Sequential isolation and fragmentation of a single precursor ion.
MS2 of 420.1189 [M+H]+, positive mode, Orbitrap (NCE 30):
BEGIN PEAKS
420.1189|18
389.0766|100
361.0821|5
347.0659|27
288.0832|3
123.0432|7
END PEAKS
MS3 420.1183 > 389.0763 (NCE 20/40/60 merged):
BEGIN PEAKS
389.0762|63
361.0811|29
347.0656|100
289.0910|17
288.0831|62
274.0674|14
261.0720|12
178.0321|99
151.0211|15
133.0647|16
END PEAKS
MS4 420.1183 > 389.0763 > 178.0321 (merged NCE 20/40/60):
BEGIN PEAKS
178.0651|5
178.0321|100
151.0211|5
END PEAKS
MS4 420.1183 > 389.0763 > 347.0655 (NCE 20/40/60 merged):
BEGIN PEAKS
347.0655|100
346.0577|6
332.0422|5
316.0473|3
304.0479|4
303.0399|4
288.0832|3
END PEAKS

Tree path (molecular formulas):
C20H20F2N3O3S+ -(CH5N)-> C19H15F2N2O3S+ -(C2H2O)-> C17H13F2N2O2S+
Elemental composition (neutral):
C20H19F2N3O3S
Propose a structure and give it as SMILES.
CNC(=O)CSc1ncc(-c2ccc(OC)cc2)n1-c1ccc(OC(F)F)cc1
